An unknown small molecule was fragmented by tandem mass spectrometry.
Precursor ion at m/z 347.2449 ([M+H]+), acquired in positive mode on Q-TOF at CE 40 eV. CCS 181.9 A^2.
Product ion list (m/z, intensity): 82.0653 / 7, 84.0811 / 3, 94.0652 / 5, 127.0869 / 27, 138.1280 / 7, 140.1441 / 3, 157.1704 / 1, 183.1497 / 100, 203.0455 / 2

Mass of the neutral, [M+H]+ basis: 347.2449 - 1.0073 = 346.2376 Da
Against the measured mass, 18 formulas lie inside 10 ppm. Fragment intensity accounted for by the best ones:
C16H31FN4O3 -1.1 ppm, 99%
C19H30N4O2 +2.2 ppm, 99%
C17H35N2O3P -2.6 ppm, 99%
C12H27FN10O +6.6 ppm, 99%
C16H34N4O2S -7.6 ppm, 99%
Coverage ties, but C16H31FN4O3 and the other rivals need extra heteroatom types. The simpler C19H30N4O2 is right (+2.2 ppm; RDBE 7).
Peak-by-peak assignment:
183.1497 C10H19N2O+, loss of C9H12N2O
138.1280 C9H16N+, loss of C10H15N3O2
127.0869 C6H11N2O+, loss of C13H20N2O
94.0652 C6H8N+, loss of C13H23N3O2
82.0653 C5H8N+, loss of C14H23N3O2
These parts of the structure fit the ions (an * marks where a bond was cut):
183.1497 *C(=O)NCC1CCN(CC(C)C)C1
138.1280 *CC1CCN(CC(C)C)C1
127.0869 *C(=O)NCC1CCN(*)C1
94.0652 *Nc1ccccc1
Output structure CC(C)CN1CCC(CNC(=O)NCCC(=O)Nc2ccccc2)C1, formula C19H30N4O2.
